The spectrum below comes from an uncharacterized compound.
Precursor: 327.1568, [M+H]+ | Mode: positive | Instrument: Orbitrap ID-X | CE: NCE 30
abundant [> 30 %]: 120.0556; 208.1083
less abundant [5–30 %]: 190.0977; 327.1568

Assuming [M+H]+, subtracting the adduct gives 327.1568 - 1.0073 = 326.1495 Da for the neutral.
23 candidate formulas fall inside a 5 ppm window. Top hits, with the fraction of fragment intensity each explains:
C16H18N6O2 +1.2 ppm, 100%
C13H19FN6O3 -2.3 ppm, 100%
C14H23N4O3P -3.8 ppm, 100%
Equal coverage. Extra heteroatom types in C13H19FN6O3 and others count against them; C16H18N6O2 stands (+1.2 ppm, RDBE 11).
Key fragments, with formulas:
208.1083 C10H14N3O2+, loss of C6H5N3
190.0977 C10H12N3O+, loss of C6H7N3O
120.0556 C6H6N3+, loss of C10H13N3O2
Which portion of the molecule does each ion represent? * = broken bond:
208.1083 *C(=O)Nc1cc(C2CCCOC2)nn1C
120.0556 *c1nccn2ccnc12
With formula C16H18N6O2, the structure that explains the spectrum is Cn1nc(C2CCCOC2)cc1NC(=O)c1nccn2ccnc12.
